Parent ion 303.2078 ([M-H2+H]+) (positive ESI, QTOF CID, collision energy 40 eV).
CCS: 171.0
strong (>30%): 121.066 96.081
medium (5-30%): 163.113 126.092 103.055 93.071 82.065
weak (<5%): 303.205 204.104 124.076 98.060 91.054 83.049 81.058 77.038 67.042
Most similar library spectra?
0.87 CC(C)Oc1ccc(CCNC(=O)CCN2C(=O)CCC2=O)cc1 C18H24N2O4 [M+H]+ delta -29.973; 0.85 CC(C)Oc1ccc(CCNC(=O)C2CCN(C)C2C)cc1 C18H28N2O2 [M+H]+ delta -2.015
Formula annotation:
C18H28N2O2
Fragment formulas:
163.113 C11H15O+; 121.066 C8H9O+; 103.055 C8H7+; 96.081 C6H10N+; 82.065 C5H8N+
Which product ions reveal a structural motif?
91.054 = benzyl/tropylium; 77.038 = phenyl
Resolved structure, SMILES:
CC(C)Oc1ccc(CCNC(=O)CC2CCN(C)C2)cc1
